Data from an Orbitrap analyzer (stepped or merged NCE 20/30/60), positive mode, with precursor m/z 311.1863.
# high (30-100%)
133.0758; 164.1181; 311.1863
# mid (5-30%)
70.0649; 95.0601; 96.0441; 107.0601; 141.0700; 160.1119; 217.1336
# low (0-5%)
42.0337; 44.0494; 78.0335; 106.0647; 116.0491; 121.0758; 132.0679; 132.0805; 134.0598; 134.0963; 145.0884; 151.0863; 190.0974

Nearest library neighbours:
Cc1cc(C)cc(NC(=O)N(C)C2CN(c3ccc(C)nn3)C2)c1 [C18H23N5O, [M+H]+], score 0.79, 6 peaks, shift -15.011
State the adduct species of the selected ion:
[M+H]+
Neutral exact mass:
310.1794
Candidate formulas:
C18H22N4O (-1.1 ppm), C15H31FOS2 (-3.3 ppm), C11H19FN10 (+3.9 ppm), C15H23FN4O2 (-4.8 ppm); 12 CHNOPSFCl formulas within 5 ppm
Identify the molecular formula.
C18H22N4O
Exercise: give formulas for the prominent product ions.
164.1181 C9H14N3+; 133.0758 C8H9N2+; 107.0601 C6H7N2+
Does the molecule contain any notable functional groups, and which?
urea; benzene ring; pyridine
Annotation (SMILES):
Cc1ccc(NC(=O)N(C)C2CN(c3ccccn3)C2)cc1C
